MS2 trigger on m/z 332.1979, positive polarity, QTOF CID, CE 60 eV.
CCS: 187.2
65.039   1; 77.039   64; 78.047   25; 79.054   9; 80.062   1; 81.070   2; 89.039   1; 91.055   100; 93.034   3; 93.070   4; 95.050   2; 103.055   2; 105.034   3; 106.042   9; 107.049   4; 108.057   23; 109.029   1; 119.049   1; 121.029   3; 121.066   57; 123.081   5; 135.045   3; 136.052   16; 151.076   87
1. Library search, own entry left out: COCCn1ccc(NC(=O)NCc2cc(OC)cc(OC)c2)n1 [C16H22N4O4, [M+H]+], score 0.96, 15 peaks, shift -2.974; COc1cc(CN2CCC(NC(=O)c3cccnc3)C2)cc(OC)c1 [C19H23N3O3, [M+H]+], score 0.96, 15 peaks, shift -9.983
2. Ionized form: [M+H]+
3. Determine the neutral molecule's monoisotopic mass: 331.1896
4. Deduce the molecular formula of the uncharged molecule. C18H25N3O3
5. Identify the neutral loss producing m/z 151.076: C9H15N3O
6. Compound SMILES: COc1cc(CNc2nnc(CC3CCCCC3)o2)cc(OC)c1
7. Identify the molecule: 5-(cyclohexylmethyl)-N-[(3,5-dimethoxyphenyl)methyl]-1,3,4-oxadiazol-2-amine
